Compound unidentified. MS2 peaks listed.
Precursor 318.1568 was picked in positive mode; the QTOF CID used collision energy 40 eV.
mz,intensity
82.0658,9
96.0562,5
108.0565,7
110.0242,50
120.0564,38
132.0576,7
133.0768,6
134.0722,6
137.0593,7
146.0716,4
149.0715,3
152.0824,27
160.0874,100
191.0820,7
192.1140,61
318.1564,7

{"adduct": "[M+H]+", "neutral_mass": "317.1488", "fragments": "192.1140 C10H14N3O+; 191.0820 C10H11N2O2+; 160.0874 C9H10N3+; 152.0824 C7H10N3O+; 120.0564 C6H6N3+; 110.0242 C5H4NO2+; 108.0565 C5H6N3+; 82.0658 C5H8N+", "formula": "C15H19N5O3", "name": "N-{[(2R,4R)-4-methoxy-1-(pyrimidin-4-yl)pyrrolidin-2-yl]methyl}-2-methyl-1,3-oxazole-4-carboxamide", "smiles": "C1C(OC)CN(c2ccncn2)C1CNC(=O)c1coc(C)n1"}
